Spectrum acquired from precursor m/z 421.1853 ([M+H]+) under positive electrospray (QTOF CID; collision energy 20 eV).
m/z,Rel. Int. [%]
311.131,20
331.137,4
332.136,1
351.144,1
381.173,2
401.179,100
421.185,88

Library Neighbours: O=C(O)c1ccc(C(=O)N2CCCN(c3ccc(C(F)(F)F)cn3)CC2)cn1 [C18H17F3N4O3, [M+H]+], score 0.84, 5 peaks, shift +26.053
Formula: C21H23F3N4O2
Fragments: 401.179 C21H23F2N4O2+
Smiles: c1cnc(NC(=O)C(C)C)cc1C(=O)N1CCN(c2ccc(C(F)(F)F)cc2)CC1
